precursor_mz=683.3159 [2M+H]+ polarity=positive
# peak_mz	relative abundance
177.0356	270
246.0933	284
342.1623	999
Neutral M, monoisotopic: 341.1540. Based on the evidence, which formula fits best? C19H20FN3O2. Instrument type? Bruker timsTOF Pro 2. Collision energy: 20/40/60 eV combined. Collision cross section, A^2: 253.3.
